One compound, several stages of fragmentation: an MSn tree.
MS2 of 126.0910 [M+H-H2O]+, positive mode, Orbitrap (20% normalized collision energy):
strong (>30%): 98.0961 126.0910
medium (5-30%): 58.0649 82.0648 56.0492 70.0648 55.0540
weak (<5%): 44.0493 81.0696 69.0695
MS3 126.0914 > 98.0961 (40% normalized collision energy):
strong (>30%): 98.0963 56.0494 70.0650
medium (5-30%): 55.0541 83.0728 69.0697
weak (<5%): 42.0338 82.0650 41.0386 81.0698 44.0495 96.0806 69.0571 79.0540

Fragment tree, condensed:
C7H12NO+ -(CO)-> C6H12N+
{"formula": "C7H13NO2", "smiles": "CC1NCCCC1C(=O)O"}
